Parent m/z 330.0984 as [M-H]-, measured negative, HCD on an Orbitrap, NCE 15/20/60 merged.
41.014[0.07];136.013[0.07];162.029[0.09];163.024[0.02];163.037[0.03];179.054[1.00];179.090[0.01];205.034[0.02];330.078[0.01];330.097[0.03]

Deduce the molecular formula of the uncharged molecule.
C13H13F4N5O
Deduce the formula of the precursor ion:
C13H12F4N5O-
Fragment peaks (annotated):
179.054 C5H6F3N4-, 162.029 C5H3F3N3-, 136.013 C3HF3N3-
What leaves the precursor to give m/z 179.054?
C8H6FNO
What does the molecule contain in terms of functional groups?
urea, benzene ring, trifluoromethyl, aryl fluoride
Propose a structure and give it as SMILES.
Cc1cccc(NC(=O)NC(C)c2nc(C(F)(F)F)n[nH]2)c1F
